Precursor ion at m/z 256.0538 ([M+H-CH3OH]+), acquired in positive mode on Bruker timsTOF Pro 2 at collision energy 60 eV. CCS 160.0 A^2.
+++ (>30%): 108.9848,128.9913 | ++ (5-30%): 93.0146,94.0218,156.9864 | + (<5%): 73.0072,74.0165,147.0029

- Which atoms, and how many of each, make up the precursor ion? C12H12ClFNO2+
- So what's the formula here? C13H15ClFNO3
- Candidate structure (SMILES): COC(=O)C(C)(C)CNC(=O)c1cccc(F)c1Cl
